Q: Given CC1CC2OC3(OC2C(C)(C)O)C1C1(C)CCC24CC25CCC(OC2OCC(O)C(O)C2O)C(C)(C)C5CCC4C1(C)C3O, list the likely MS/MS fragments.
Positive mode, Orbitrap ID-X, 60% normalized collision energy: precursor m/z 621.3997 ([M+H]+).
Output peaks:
57.033 794 C3H5O+
73.028 999 C3H5O2+
95.085 950 C7H11+
107.085 972 C8H11+
